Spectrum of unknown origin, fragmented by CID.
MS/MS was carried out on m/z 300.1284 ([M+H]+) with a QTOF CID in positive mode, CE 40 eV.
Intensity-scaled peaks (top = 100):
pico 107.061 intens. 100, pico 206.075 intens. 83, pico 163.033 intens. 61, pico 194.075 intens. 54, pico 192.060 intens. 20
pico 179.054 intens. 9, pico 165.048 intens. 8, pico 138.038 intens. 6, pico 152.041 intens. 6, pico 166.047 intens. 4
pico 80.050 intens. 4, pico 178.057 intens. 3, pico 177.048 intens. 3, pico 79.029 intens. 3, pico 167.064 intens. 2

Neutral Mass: 299.1205
Precursor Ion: C15H18N5S+
Fragments: 206.075 C10H12N3S+, 163.033 C8H7N2S+, 107.061 C6H7N2+
Formula: C15H17N5S
Rdbe: 10
Groups: aniline nitrogen, thiophene, pyrimidine
Smiles: Cc1sc2ncnc(N(C)CCc3cnccn3)c2c1C
